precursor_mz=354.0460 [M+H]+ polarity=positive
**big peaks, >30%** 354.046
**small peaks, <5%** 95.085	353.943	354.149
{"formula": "C18H12ClN3OS", "instrument": "Orbitrap ID-X", "collision_energy": "NCE 20"}
